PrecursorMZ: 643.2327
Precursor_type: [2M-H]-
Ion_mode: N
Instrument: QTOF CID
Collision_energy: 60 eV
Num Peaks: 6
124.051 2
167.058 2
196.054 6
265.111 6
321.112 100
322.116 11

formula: C15H19ClN4O2
fragments: 321.112 C15H18ClN4O2-, 196.054 C10H11ClNO-
smiles: CC(C)c1ccc(C(=O)NCCCc2nc(=O)[nH][nH]2)cc1Cl
